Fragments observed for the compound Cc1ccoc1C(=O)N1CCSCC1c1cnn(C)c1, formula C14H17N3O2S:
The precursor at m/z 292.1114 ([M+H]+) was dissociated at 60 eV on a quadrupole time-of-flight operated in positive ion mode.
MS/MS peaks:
strong (above 30% of base peak) | 109.0288
medium (5-30%) | 81.0339 95.0610 105.0452 106.0529
weak (below 5%) | 83.0611 85.0112 112.0218 124.0094
Collision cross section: 171.4
